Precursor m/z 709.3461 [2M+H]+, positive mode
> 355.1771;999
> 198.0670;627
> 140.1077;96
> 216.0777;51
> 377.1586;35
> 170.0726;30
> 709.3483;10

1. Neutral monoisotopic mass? 354.1692
2. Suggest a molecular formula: C19H22N4O3
3. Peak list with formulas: 355.1771 C19H23N4O3+; 198.0670 C11H8N3O+; 140.1077 C8H14NO+
4. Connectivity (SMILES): c1(C(=O)N2CCCCC2CCC(=O)O)cccc(Nc2cnccn2)c1
5. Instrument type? Bruker timsTOF Pro 2
6. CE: stepped 20/40/60 eV
7. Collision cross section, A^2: 254.1
